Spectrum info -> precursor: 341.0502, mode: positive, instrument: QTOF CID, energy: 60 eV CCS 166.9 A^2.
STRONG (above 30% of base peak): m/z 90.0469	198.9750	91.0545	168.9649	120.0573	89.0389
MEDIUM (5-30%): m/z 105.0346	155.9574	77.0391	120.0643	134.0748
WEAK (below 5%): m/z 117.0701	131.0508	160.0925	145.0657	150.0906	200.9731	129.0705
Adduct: [M+H]+
Formula: C14H17BrN2O3
Smiles: COc1cc(Br)cc(CNC(=O)C2CCC(=O)NC2)c1
